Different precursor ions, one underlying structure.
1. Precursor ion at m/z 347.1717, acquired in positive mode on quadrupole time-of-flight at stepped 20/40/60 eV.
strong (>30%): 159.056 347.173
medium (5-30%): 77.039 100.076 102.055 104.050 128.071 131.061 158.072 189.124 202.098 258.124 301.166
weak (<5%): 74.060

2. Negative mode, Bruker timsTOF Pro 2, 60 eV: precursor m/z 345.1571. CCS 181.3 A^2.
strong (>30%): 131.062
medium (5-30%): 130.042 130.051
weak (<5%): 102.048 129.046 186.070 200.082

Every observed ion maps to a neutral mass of 346.1644 from 347.1717 as [M+H]+, 346.1644 from 345.1571 as [M-H]-.
Q: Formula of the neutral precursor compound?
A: C17H22N4O4
Q: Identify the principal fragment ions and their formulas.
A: from the [M-H]- precursor, 131.062 C8H7N2-, 130.051 C5H8NO3-, 130.042 C7H4N3-
Q: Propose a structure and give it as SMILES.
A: Cc1ccc2[nH]nc(C(=O)N3CCOC(CN(C)CC(=O)O)C3)c2c1
